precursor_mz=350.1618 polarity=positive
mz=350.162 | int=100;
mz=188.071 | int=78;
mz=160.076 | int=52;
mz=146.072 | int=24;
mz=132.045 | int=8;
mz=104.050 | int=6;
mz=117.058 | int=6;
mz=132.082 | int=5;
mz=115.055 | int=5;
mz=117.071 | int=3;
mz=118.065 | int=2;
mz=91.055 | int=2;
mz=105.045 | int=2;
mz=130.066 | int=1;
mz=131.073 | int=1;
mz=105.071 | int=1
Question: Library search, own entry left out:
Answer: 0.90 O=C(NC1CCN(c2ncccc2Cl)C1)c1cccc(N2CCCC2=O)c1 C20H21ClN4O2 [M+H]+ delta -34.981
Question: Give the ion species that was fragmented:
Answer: [M+H]+
Question: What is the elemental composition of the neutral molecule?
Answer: C19H19N5O2
Question: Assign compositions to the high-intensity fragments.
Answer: 188.071 C11H10NO2+, 160.076 C10H10NO+, 146.072 C8H8N3+
Question: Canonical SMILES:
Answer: Cn1c(CNC(=O)c2cccc(N3CCCC3=O)c2)nc2cccnc21
Question: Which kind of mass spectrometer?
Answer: Bruker timsTOF Pro 2
Question: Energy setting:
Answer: stepped 20/40/60 eV
Question: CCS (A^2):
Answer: 188.3
